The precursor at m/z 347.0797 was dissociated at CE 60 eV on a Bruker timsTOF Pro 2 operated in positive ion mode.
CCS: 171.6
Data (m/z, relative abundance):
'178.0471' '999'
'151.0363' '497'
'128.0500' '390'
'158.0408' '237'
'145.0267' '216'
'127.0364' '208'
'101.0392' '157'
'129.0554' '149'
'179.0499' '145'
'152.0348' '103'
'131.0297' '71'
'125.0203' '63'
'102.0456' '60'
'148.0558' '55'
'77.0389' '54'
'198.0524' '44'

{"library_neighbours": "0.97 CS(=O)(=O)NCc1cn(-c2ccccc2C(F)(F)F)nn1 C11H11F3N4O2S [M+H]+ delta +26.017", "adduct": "[M+H]+", "candidate_formulas": "C12H20F2O5S2 (+1.2 ppm), C13H13F3N4O2S (+3.7 ppm), C12H12F6N2O3 (-8.1 ppm); 113 CHNOPSFCl formulas within 10 ppm", "formula": "C13H13F3N4O2S", "fragments": "145.0267 C7H4F3+, 77.0389 C6H5+", "diagnostic_ions": "77.0389 = phenyl", "smiles": "c1(CNS(=O)(=O)C2CC2)cn(-c2ccccc2C(F)(F)F)nn1"}
